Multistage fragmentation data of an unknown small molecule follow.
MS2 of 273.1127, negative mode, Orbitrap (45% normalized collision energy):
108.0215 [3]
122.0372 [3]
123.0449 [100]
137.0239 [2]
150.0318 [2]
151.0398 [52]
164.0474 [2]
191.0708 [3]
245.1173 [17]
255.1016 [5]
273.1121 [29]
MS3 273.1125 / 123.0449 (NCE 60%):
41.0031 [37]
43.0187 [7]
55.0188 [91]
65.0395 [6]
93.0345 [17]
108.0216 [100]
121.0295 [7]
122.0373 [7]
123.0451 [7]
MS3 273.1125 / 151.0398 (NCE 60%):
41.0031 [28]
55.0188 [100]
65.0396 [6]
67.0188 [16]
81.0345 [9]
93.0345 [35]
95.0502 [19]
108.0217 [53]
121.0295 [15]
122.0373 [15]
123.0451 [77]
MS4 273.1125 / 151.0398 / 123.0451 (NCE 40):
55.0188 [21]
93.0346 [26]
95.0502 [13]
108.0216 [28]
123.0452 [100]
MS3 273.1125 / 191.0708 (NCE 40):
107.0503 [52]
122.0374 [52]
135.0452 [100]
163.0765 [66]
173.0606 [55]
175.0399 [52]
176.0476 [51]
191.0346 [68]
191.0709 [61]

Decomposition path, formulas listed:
C16H17O4-, minus C9H10O2 gives C7H7O2-
C16H17O4-, minus C8H10O gives C8H7O3-, minus CO gives C7H7O2-
C16H17O4-, minus C5H6O gives C11H11O3-
So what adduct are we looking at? [M-H]-. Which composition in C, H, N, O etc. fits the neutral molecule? C16H18O4. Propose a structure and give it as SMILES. O=C1CCC2C=CC(C)C3C(=O)C(C)=C(O)C(=O)C23C1.
